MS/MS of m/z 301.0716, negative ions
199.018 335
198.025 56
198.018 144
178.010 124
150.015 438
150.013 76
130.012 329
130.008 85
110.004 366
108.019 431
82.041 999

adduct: [M-H]-
formula: C12H10F4N4O
fragments: 198.018 C9H3F3NO-, 178.010 C9H2F2NO-, 150.015 C8H2F2N-, 108.019 C4H2N3O-, 82.041 C3H4N3-
rdbe: 8
smiles: O=C(Nc1cc[nH]n1)NC(c1ccc(F)cc1)C(F)(F)F
instrument: Bruker timsTOF Pro 2
collision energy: 60 eV
ccs: 160.4
